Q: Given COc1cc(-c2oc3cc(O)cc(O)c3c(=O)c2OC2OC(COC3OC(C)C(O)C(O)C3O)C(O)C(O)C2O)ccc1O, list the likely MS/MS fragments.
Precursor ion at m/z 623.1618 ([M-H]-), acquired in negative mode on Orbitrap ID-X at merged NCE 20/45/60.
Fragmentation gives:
MZ;Abundance
243.029;164
255.029;110
271.024;305
299.019;555
300.027;438
314.043;595
315.051;999
623.163;126
